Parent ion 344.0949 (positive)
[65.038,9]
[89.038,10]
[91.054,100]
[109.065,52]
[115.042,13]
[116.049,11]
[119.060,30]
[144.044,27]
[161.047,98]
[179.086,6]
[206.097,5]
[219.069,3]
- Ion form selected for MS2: [M+H]+
- Molecular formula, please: C18H17NO4S
- Annotate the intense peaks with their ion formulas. 161.047 C9H7NO2+, 144.044 C9H6NO+, 116.049 C8H6N+, 115.042 C8H5N+, 91.054 C7H7+
- So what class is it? Organoheterocyclic compounds > Indoles and derivatives > Indolecarboxylic acids and derivatives
- Common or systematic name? NOD-IN-1
- Structure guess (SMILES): CCOC(=O)c1cc2ccccc2n1S(=O)(=O)c1ccc(C)cc1
- MS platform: Orbitrap ID-X
- Collision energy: 60% (normalized)
